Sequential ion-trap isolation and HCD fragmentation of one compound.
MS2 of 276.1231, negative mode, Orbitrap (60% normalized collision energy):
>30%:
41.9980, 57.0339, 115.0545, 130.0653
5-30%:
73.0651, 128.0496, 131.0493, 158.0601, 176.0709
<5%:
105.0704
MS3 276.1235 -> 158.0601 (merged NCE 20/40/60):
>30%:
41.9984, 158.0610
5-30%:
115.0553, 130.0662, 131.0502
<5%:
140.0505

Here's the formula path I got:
C15H18NO4- -(C5H10O3)-> C10H8NO-
ADDUCT: [M-H]-
FORMULA: C15H19NO4
SMILES: CC(C)(C)OC(=O)N1Cc2ccccc2CC1C(=O)O
NAME: Boc-D-Tic-OH
